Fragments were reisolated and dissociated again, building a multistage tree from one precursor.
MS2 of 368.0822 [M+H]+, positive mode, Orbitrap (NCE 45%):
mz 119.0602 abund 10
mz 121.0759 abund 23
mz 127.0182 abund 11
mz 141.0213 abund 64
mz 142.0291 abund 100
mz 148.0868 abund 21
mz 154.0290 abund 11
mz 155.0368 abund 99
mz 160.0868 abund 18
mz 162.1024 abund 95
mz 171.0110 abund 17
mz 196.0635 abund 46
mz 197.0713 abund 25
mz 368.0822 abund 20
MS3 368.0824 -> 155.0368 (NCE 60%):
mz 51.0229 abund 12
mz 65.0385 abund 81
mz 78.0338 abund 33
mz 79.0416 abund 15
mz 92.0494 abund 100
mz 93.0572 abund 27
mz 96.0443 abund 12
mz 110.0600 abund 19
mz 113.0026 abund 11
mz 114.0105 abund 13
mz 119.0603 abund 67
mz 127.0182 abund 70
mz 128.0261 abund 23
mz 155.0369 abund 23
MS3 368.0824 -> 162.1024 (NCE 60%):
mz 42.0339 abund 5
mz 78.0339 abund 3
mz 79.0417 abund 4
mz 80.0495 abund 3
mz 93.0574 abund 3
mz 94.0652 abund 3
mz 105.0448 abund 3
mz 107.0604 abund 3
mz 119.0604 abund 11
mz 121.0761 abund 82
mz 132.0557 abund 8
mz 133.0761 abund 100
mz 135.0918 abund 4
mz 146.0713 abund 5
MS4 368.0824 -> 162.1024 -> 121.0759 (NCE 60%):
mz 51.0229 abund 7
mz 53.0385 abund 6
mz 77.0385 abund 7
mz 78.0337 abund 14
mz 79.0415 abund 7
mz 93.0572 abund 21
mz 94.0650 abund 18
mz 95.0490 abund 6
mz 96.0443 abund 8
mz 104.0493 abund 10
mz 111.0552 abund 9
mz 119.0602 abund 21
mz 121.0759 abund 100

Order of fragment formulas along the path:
C16H19ClN3O3S+ -(C9H11NO3S)-> C7H8ClN2+
C16H19ClN3O3S+ -(C7H7ClO3S)-> C9H12N3+ -(C2H3N)-> C7H9N2+
Q: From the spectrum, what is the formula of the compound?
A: C16H18ClN3O3S
Q: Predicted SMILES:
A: COc1ccc(S(=O)(=O)N2CCN(c3ccncc3Cl)CC2)cc1
